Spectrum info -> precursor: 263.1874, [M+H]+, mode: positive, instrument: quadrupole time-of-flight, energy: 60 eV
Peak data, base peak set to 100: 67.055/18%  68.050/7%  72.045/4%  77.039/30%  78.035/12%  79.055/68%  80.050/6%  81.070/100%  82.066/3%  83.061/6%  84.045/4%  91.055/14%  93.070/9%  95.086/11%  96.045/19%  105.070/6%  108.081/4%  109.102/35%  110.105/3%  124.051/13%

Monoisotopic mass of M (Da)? 262.1794
Major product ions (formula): 124.051 C5H6N3O+; 109.102 C8H13+; 96.045 C5H6NO+; 91.055 C7H7+; 81.070 C6H9+; 79.055 C6H7+; 77.039 C6H5+; 67.055 C5H7+
What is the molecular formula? C14H22N4O
How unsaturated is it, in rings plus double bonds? 6
Functional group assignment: amide, pyrrolidine
Structure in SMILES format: n1nc(CCC(=O)N2CC(C)(C)C3CCCC32)c[nH]1
